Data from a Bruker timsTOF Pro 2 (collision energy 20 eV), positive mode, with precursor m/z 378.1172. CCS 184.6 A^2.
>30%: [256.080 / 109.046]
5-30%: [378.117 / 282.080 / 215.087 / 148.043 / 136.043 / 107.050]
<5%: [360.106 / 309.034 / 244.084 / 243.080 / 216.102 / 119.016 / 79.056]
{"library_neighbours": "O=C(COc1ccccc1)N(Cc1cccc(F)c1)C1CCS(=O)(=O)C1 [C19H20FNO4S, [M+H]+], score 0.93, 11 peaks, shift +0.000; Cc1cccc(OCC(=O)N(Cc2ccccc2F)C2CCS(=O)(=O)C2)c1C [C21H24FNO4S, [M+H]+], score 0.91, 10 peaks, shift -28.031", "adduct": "[M+H]+", "formula": "C19H20FNO4S", "fragments": "256.080 C12H15FNO2S+; 148.043 C5H10NO2S+; 109.046 C7H6F+", "diagnostic_ions": "109.046 = fluorobenzyl", "smiles": "O=C(COc1ccccc1)N(Cc1ccccc1F)C1CCS(=O)(=O)C1"}
